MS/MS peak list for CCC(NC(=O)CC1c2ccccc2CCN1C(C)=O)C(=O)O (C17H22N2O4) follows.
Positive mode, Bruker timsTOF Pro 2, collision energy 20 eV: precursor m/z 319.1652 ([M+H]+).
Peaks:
132.0812 19 C9H10N+
174.0918 100 C11H12NO+
216.1026 32 C13H14NO2+
